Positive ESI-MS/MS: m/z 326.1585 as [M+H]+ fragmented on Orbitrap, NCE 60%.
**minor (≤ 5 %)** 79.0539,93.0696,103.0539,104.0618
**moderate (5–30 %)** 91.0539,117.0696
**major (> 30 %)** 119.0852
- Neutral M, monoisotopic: 325.1514
- Formula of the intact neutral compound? C15H18F3N5
- Can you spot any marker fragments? 91.0539 = benzyl/tropylium
- In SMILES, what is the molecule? Cc1cccc(C)c1Cn1nnc(C2(C(F)(F)F)CCCN2)n1
